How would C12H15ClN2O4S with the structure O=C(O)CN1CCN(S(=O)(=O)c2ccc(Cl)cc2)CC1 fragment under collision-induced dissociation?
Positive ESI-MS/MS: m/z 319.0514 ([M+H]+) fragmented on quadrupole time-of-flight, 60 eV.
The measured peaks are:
DOMINANT (> 30 %):
99.0920 [C5H11N2+]	102.0557 [C4H8NO2+]	111.0003 [C6H4Cl+]
INTERMEDIATE (5–30 %):
70.0654 [C4H8N+]	74.0606 [C3H8NO+]	75.0229 [C6H3+]	83.0598 [C4H7N2+]	84.0688 [C4H8N2+]	97.0765 [C5H9N2+]
MINOR (≤ 5 %):
71.0731 [C4H9N+]	72.0800 [C4H10N+]	82.0644 [C5H8N+]	96.0687 [C5H8N2+]	130.9722 [C5H4ClS+]	139.0067	174.9613 [C6H4ClO2S+]
